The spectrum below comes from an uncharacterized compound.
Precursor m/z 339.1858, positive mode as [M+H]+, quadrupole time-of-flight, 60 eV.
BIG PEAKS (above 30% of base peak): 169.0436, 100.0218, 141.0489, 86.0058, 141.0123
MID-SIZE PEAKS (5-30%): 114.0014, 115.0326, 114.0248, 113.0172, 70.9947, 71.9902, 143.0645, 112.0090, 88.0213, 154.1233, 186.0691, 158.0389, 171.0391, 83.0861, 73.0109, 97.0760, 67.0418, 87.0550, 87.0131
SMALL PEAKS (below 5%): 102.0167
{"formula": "C16H26N4O2S", "smiles": "CCNc1nc(C)c(C(=O)NCCNC(=O)CC2CCCC2)s1"}
